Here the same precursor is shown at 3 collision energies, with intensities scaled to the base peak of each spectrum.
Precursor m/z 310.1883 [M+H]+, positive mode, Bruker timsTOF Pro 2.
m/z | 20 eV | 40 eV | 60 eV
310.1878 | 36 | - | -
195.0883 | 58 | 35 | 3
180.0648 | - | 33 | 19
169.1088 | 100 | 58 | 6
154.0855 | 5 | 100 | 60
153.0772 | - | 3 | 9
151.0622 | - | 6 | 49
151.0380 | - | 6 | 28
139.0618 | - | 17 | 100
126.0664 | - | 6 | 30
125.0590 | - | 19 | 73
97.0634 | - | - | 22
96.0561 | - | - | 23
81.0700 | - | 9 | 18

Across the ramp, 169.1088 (C7H13N4O+) is the base peak at the low end and 139.0618 (C5H7N4O+) at the high end.
Which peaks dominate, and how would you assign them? 195.0883 C8H11N4O2+; 169.1088 C7H13N4O+; 151.0622 C6H7N4O+; 139.0618 C5H7N4O+; 126.0664 C5H8N3O+; 125.0590 C7H9O2+; 97.0634 C6H9O+; 96.0561 C4H6N3+
Anyone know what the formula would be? C14H23N5O3
Structure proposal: C(=O)(Nc1c(OC)ncnc1N(C)C)NC1CCCCC1O
Compound: 3-[4-(dimethylamino)-6-methoxypyrimidin-5-yl]-1-[(1R,2R)-2-hydroxycyclohexyl]urea
